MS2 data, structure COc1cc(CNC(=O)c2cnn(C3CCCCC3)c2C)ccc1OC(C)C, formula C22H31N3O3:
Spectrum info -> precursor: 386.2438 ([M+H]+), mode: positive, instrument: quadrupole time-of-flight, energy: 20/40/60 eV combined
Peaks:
up to 5% | 94.0423 [C4H4N3+] 126.0670 [C5H8N3O+] 262.1188 [C13H16N3O3+] 304.1657 [C16H22N3O3+]
5 to 30% | 109.0404 [C5H5N2O+] 122.0371 [C5H4N3O+] 179.1075 [C11H15O2+] 191.1187 [C11H15N2O+] 386.2447 [C22H32N3O3+]
over 30% | 137.0606 [C8H9O2+]
